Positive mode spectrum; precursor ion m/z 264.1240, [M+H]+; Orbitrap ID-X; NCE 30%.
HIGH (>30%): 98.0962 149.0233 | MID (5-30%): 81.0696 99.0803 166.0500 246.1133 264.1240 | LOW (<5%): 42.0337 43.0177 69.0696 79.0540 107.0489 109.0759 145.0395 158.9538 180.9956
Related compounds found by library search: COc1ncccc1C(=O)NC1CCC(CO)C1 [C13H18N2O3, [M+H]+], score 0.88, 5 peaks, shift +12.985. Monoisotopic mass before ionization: 263.1158. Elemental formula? C14H17NO4. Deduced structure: CC1(C)OCCC1NC(=O)c1ccc(C(=O)O)cc1.
